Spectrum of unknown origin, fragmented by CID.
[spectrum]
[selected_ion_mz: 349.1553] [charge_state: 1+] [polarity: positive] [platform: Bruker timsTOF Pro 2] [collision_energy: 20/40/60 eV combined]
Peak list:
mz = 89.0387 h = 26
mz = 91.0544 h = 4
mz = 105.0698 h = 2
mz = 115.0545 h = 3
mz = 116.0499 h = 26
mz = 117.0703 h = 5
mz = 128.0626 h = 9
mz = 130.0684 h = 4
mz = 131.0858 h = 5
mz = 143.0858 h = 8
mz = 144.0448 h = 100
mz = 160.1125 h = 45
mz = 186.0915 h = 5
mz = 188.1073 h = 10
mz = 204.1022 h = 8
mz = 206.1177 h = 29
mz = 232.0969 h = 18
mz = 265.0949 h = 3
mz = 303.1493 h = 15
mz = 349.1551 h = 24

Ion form [M+H]+; neutral M computed as 349.1553 - 1.0073 = 348.1480.
Tolerance 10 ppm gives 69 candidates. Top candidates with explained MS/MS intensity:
C14H20N8OS -0.2 ppm, 94%
C12H22FN6O3P +1.5 ppm, 97%
C21H20N2O3 +1.8 ppm, 98%
C15H21N6O2P +4.8 ppm, 98%
Result: C21H20N2O3 (+1.8 ppm, RDBE 13). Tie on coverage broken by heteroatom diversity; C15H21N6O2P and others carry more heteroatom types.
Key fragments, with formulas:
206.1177 C12H16NO2+, loss of C9H5NO
160.1125 C11H14N+, loss of C10H7NO3
144.0448 C9H6NO+, loss of C12H15NO2
116.0499 C8H6N+, loss of C13H15NO3
89.0387 C7H5+, loss of C14H16N2O3
Annotation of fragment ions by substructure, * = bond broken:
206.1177 *N1CCC(C(=O)O)(c2ccccc2)CC1
160.1125 *N1CCC(*)(c2ccccc2)CC1
144.0448 *C(=O)c1cc2ccccc2[nH]1
116.0499 *c1cc2ccccc2[nH]1
Candidate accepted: O=C(c1cc2ccccc2[nH]1)N1CCC(C(=O)O)(c2ccccc2)CC1, C21H20N2O3.
